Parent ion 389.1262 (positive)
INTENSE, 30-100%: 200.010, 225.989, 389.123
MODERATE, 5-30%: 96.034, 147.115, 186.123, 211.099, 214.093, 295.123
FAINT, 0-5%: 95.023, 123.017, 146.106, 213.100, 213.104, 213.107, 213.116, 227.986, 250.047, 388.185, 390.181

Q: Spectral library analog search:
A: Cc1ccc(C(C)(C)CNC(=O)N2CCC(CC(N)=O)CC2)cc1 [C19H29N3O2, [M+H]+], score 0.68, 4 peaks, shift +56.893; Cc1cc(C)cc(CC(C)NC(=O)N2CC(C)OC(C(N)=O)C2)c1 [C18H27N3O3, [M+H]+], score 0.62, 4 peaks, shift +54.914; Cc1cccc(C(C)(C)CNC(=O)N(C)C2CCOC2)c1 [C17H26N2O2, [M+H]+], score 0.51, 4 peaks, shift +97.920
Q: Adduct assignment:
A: [M+Na]+
Q: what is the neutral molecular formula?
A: C16H22N4O4S
Q: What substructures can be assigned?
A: sulfone; urea; benzene ring
Q: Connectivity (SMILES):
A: Cc1cc(C)c(CCNC(=O)Nc2nc(CS(C)(=O)=O)no2)c(C)c1
Q: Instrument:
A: Bruker timsTOF Pro 2
Q: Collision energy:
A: 40 eV
Q: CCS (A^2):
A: 182.0
